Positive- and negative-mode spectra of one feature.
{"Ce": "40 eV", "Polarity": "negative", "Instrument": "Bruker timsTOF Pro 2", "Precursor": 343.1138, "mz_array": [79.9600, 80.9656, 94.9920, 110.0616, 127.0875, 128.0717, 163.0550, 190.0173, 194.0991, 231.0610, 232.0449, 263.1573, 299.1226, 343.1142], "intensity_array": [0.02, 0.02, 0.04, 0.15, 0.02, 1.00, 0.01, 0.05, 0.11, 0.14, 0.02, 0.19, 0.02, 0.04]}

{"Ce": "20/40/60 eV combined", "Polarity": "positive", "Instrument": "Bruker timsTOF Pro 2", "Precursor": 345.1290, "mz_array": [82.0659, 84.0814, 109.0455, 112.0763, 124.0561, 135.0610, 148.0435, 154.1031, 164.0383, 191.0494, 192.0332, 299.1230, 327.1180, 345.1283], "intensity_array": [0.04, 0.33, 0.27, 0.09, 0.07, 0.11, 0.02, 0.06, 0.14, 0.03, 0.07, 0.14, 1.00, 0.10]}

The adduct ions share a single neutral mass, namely 344.1211 from 343.1138 as [M-H]-; 344.1217 from 345.1290 as [M+H]+.
FORMULA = C15H21FN2O4S
FRAGMENTS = from the [M+H]+ precursor, 327.1180 C15H20FN2O3S+, 299.1230 C14H20FN2O2S+, 164.0383 C5H10NO3S+, 109.0455 C7H6F+, 84.0814 C5H10N+
SMILES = O=C(O)C1CCCN(S(=O)(=O)NCCCc2cccc(F)c2)C1
